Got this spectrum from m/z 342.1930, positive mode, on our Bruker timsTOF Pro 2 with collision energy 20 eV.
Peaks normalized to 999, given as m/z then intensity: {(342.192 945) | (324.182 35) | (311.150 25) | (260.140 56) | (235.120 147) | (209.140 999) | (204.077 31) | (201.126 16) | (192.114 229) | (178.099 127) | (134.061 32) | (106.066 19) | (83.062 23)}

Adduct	[M+H]+
Fragments	260.140 C14H18N3O2+; 235.120 C11H15N4O2+; 209.140 C10H17N4O+; 192.114 C10H14N3O+; 178.099 C9H12N3O+
Formula	C18H23N5O2
Rdbe	10
Smiles	C(=O)(NC1CCC(=O)N(C)C1c1nccn1C)c1[nH]ccc1C1CC1
Name	3-cyclopropyl-N-[(2R,3R)-1-methyl-2-(1-methyl-1H-imidazol-2-yl)-6-oxopiperidin-3-yl]-1H-pyrrole-2-carboxamide
